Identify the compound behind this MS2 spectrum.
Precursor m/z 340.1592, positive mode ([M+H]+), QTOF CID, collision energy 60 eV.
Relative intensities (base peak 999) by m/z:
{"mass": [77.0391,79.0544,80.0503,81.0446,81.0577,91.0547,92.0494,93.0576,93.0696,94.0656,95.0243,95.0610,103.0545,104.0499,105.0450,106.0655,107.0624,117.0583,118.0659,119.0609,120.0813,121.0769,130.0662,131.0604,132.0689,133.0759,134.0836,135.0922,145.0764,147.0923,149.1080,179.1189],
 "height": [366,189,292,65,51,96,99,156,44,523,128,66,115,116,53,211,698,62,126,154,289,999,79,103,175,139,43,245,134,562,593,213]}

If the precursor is [M+H]+, then M = 340.1592 - 1.0073 = 339.1519 Da.
Formula: C15H19F2N5O2, +3.7 ppm, RDBE 8 (one of 39 candidates at 10 ppm).
Major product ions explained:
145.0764 C9H9N2+, loss of C6H11F2N3O2
135.0922 C8H11N2+, loss of C7H9F2N3O2
133.0759 C8H9N2+, loss of C7H11F2N3O2
131.0604 C8H7N2+, loss of C7H13F2N3O2
120.0813 C8H10N+, loss of C7H10F2N4O2
119.0609 C7H7N2+, loss of C8H13F2N3O2
106.0655 C7H8N+, loss of C8H12F2N4O2
104.0499 C7H6N+, loss of C8H14F2N4O2
95.0243 C4H3N2O+, loss of C11H17F2N3O
Hence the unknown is c1cnn(C(F)F)c1C(=O)NC1CCCc2cnn(CCOC)c21, corresponding to C15H19F2N5O2.
